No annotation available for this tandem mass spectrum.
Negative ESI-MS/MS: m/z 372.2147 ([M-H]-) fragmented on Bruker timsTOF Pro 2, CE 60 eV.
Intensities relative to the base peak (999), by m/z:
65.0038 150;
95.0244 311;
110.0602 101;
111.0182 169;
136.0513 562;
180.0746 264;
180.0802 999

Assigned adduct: [M-H]-. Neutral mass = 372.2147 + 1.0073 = 373.2220 Da.
40 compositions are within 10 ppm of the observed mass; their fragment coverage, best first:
C18H27N7O2 -1.7 ppm, 100%
C15H28FN7O3 -4.8 ppm, 100%
C18H32FN3O2S +5.5 ppm, 100%
C16H26F3N7 +4.8 ppm, 94%
Tied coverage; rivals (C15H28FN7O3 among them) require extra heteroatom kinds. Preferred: C18H27N7O2, -1.7 ppm, RDBE 9.
Explained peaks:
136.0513 C6H6N3O-, loss of C12H20N4O
95.0244 C4H3N2O-, loss of C14H23N5O
The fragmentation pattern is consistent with C1C(n2ncc(N3CCOCC3)cc2=O)CCCN1Cc1n[nH]c(CC)n1, formula C18H27N7O2.
